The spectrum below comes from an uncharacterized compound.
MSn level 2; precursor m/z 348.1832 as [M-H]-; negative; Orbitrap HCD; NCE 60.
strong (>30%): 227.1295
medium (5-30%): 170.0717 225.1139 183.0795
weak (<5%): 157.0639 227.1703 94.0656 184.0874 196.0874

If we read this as [M-H]-, the neutral should be 348.1832 + 1.0073 = 349.1905 Da.
Mass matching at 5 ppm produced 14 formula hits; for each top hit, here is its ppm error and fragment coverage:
C20H23N5O +0.6 ppm, 99%
C12H27N7O3S +2.5 ppm, 99%
C17H24FN5O2 -2.7 ppm, 99%
Fragment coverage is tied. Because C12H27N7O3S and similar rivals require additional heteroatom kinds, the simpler C20H23N5O is chosen (+0.6 ppm; RDBE 12).
Assign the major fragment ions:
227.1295 C13H15N4-, loss of C7H7NO
225.1139 C13H13N4-, loss of C7H9NO
183.0795 C11H9N3-, loss of C9H13N2O
170.0717 C10H8N3-, loss of C10H14N2O
Compound: c1ccc(-c2n[nH]c(C3CCN(C(=O)c4cc(C)[nH]c4C)CC3)n2)cc1; Formula: C20H23N5O
